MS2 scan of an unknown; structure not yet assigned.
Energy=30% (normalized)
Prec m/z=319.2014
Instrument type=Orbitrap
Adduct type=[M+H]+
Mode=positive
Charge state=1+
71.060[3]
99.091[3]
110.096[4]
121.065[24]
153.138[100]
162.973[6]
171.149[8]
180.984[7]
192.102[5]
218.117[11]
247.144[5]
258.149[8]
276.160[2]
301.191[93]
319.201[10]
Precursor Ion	C18H27N2O3+
Neutral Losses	H2O (water) to 301.191
Formula	C18H26N2O3
Rdbe	7
Groups	amide, alcohol, methoxy, tertiary amine, benzene ring, piperazine
Smiles	COc1ccc(CC(=O)N2CCN(CC(O)C3CC3)CC2)cc1
